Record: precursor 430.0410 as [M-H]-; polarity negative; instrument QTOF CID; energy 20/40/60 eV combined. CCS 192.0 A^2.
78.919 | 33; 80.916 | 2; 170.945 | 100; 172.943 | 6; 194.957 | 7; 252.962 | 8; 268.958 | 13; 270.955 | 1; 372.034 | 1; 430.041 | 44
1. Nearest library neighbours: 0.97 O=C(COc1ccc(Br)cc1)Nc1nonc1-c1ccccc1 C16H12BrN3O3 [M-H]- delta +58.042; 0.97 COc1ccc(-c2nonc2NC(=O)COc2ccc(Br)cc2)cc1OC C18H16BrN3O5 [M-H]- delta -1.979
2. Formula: C19H18BrN3O4
3. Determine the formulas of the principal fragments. 170.945 C6H4BrO-; 78.919 Br-
4. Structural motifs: amide; benzene ring; aryl bromide
5. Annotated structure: CC(C)Oc1ccc(-c2nonc2NC(=O)COc2ccc(Br)cc2)cc1
